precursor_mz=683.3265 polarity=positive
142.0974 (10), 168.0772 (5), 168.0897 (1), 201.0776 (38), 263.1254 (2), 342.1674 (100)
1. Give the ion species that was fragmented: [2M+H]+
2. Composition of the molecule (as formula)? C16H19N7O2
3. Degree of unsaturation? 11
4. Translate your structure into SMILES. O=C(Nc1ccn(Cc2ccncc2)n1)N1CCN2C(=O)NCC2C1
5. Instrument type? Bruker timsTOF Pro 2
6. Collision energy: 40 eV
7. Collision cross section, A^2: 239.0
